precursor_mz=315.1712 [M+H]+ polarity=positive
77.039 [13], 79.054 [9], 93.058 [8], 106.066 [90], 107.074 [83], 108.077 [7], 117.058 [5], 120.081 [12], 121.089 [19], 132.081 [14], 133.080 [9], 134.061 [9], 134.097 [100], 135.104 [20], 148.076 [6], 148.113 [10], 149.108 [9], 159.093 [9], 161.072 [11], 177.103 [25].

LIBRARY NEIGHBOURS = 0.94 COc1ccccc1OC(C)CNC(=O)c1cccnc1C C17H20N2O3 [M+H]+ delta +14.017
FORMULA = C18H22N2O3
FRAGMENTS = 177.103 C10H13N2O+; 134.097 C9H12N+; 132.081 C9H10N+; 121.089 C8H11N+; 120.081 C8H10N+; 107.074 C7H9N+; 106.066 C7H8N+; 77.039 C6H5+
DIAGNOSTIC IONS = 77.039 = phenyl
SMILES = c1(C)ccc(C(=O)NCC(C)Oc2ccccc2OC)c(C)n1
INSTRUMENT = Bruker timsTOF Pro 2
COLLISION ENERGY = 60 eV
CCS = 174.1
